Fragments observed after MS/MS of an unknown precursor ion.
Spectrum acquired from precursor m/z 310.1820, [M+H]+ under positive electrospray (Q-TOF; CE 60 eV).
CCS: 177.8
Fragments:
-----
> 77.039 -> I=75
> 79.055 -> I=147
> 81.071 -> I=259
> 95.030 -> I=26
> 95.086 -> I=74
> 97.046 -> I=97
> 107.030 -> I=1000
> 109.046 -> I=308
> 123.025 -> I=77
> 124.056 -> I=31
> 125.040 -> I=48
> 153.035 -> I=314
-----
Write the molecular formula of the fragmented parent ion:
C17H25FNO3+
Give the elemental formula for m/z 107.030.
C7H4F+
Which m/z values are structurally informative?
109.046 = fluorobenzyl
Q: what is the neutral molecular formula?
C17H24FNO3
Anyone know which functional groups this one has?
amide; alcohol; benzene ring; aryl fluoride
Best-matching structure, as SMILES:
O=C(NC(CCO)C1CCCCC1)c1ccc(CO)c(F)c1
